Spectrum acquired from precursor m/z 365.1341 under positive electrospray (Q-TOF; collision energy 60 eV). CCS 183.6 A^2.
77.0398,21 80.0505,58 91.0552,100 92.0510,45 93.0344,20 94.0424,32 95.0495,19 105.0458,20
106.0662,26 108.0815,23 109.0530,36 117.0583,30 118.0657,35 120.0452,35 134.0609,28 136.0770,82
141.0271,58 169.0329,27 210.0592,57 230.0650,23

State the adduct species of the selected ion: [M+H]+. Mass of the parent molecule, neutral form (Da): 364.1259. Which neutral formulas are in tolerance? C17H20N2O7 (-0.6 ppm), C16H15F3N6O (+2.4 ppm), C10H17FN8O6 (+3.6 ppm), C20H22ClFO3 (+7.3 ppm); 112 CHNOPSFCl formulas within 10 ppm. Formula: C16H15F3N6O. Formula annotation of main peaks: 230.0650 C8H7F3N5+, 136.0770 C8H10NO+, 134.0609 C8H8NO+, 120.0452 C7H6NO+, 95.0495 C6H7O+, 93.0344 C6H5O+. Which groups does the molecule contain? phenol; aniline nitrogen; benzene ring; piperazine; trifluoromethyl. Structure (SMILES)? c1(N2CCN(c3ccccc3O)CC2)ccc2nnc(C(F)(F)F)n2n1.
